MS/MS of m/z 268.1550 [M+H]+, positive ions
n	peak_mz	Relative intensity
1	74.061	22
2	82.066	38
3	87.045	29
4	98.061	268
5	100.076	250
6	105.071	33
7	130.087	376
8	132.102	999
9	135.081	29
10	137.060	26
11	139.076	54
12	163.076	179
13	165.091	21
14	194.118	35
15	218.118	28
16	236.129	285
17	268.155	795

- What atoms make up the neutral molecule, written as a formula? C14H21NO4
- Formula, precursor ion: C14H22NO4+
- What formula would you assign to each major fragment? 236.129 C13H18NO3+; 132.102 C6H14NO2+; 130.087 C6H12NO2+; 100.076 C5H10NO+; 98.061 C5H8NO+
- Top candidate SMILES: COCC(O)CN1CCOc2cc(OC)ccc2C1
- Common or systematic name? (2S)-1-methoxy-3-(8-methoxy-2,3,4,5-tetrahydro-1,4-benzoxazepin-4-yl)propan-2-ol
- MS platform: Bruker timsTOF Pro 2
- CE: 20/40/60 eV combined
- CCS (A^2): 159.9
